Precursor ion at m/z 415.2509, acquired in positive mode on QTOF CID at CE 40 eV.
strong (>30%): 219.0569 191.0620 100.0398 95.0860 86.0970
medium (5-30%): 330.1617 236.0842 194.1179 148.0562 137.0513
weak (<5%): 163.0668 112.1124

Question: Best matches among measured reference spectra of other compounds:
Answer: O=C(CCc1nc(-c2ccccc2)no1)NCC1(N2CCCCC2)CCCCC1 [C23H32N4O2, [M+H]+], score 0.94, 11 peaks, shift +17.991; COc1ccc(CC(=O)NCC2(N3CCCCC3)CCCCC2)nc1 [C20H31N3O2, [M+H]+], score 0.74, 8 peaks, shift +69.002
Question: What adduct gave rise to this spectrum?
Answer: [M+H]+
Question: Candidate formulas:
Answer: C23H31FN4O2 (+1.3 ppm), C20H35FN4O2S (-6.9 ppm), C20H32F6N2 (-8.1 ppm); 71 CHNOPSFCl formulas within 10 ppm
Question: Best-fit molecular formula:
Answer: C23H31FN4O2
Question: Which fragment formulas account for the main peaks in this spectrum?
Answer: 330.1617 C18H21FN3O2+; 236.0842 C11H11FN3O2+; 219.0569 C11H8FN2O2+; 191.0620 C10H8FN2O+; 163.0668 C9H8FN2+; 137.0513 C7H6FN2+; 95.0860 C7H11+; 86.0970 C5H12N+
Question: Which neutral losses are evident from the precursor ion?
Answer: C5H11N (piperidine) to 330.1617
Question: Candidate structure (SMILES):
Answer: O=C(CCc1nc(-c2ccc(F)cc2)no1)NCC1(N2CCCCC2)CCCCC1
Question: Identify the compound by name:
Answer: 3-[3-(4-fluorophenyl)-1,2,4-oxadiazol-5-yl]-N-{[1-(piperidin-1-yl)cyclohexyl]methyl}propanamide
